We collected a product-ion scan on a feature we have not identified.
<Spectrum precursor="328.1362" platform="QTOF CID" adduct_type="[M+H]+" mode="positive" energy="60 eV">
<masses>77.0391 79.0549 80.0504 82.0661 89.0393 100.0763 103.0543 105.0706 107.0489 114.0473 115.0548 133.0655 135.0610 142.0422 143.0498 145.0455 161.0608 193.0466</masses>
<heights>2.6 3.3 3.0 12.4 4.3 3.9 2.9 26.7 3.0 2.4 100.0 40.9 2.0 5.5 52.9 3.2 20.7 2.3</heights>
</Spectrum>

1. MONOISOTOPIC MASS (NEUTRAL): 327.1282
2. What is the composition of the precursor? C16H20F2NO4+
3. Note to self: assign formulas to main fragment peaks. 145.0455 C7H7F2O+, 100.0763 C5H10NO+, 82.0661 C5H8N+
4. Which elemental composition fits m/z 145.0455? C7H7F2O+
5. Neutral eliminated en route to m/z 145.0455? C9H13NO3
6. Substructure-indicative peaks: 77.0391 = phenyl
7. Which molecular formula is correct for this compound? C16H19F2NO4
8. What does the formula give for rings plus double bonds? 7
9. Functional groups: amide, alcohol, benzene ring, piperidine
10. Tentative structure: FC(F)Oc1ccc(C2CC2C(=O)N2CC(O)CC(O)C2)cc1
